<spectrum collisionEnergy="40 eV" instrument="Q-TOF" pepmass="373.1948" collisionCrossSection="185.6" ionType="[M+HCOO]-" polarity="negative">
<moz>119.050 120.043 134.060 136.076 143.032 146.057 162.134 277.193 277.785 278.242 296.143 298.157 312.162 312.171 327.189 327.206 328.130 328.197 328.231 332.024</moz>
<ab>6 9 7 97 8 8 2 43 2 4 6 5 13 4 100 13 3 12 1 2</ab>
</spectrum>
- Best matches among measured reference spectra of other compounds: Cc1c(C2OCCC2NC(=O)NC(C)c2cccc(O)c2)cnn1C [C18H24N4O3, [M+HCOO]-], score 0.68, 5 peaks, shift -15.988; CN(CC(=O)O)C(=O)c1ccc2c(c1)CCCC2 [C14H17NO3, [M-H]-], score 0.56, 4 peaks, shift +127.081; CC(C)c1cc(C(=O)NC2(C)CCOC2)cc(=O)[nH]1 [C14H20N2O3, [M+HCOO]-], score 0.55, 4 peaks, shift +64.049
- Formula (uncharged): C17H26F2N2O2
- Precursor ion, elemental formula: C18H27F2N2O4-
- Annotate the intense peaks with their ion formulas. 327.189 C17H25F2N2O2-, 143.032 C7H5F2O-, 136.076 C8H10NO-, 134.060 C8H8NO-, 119.050 C8H7O-
- Rings/DBs: 5
- Give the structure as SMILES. CNC(CC(C)(C)C)C(=O)NC(C)c1cccc(OC(F)F)c1
